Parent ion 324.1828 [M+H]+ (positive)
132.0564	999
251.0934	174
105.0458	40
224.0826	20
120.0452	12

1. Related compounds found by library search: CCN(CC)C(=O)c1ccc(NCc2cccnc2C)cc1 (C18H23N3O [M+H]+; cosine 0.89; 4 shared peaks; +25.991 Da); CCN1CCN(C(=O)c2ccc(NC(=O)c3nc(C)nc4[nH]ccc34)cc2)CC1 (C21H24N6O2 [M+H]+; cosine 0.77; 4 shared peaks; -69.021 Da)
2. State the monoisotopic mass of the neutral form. 323.1746
3. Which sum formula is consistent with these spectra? C18H21N5O
4. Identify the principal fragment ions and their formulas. 251.0934 C14H11N4O+; 132.0564 C7H6N3+
5. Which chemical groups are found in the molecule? amide; aniline nitrogen; benzene ring; pyrazole; pyrimidine
6. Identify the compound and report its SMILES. CCN(CC)C(=O)c1ccc(NCc2cnc3ccnn3c2)cc1
7. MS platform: Bruker timsTOF Pro 2
8. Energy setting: 40 eV
9. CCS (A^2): 173.4
